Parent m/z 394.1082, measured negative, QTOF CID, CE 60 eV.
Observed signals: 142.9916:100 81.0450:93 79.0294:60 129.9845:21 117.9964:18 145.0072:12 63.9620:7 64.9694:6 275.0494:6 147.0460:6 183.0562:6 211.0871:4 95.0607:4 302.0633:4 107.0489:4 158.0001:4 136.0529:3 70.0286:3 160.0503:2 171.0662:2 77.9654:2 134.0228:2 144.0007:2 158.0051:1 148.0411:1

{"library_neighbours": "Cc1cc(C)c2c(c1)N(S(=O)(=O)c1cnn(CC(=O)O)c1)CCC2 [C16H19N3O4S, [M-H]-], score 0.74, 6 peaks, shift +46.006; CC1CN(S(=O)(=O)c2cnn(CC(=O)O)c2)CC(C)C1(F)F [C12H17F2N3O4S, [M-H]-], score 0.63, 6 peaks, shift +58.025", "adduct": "[M-H]-", "formula": "C17H21N3O6S", "fragments": "142.9916 C4H3N2O2S-, 129.9845 C3H2N2O2S-, 117.9964 C3H4NO2S-, 81.0450 C4H5N2-, 79.0294 C4H3N2-", "smiles": "COc1ccc(C2CCCN2S(=O)(=O)c2cnn(CC(=O)O)c2)c(OC)c1"}
